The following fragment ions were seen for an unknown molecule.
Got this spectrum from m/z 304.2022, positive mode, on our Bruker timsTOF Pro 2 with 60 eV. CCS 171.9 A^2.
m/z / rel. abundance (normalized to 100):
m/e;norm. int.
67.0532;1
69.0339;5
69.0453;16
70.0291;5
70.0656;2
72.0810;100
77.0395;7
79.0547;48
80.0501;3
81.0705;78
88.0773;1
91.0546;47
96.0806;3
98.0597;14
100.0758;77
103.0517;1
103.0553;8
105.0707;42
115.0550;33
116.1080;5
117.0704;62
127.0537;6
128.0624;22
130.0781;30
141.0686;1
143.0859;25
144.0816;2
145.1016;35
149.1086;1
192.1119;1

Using [M+H]+, the arithmetic 304.2022 - 1.0073 gives 303.1949 Da for M.
We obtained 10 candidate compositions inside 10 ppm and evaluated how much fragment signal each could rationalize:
C17H25N3O2 +0.8 ppm, 99%
C10H22FN9O +5.9 ppm, 84%
C13H21N9 +9.7 ppm, 86%
Given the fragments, C17H25N3O2 is the most plausible formula (+0.8 ppm; RDBE 7).
Identify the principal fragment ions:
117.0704 C9H9+, loss of C8H17N3O2
100.0758 C5H10NO+, loss of C12H16N2O
91.0546 C7H7+, loss of C10H19N3O2; benzyl/tropylium
79.0547 C6H7+, loss of C11H19N3O2
72.0810 C4H10N+, loss of C13H16N2O2
Which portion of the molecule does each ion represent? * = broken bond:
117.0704 *C1(*)Cc2ccccc2C1
100.0758 *CC(C)(C)C(N)=O
79.0547 *c1ccccc1*
72.0810 *NCC(*)(C)C
Final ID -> CC1(CNC(=O)NCC(C)(C)C(N)=O)Cc2ccccc2C1 | C17H25N3O2
